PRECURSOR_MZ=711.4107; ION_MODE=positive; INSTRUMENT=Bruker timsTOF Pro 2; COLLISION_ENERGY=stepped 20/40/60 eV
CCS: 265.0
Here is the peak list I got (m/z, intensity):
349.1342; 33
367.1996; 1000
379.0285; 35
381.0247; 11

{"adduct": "[2M+Na]+", "formula": "C20H28N2O3", "precursor_ion": "C40H56N4NaO6+"}
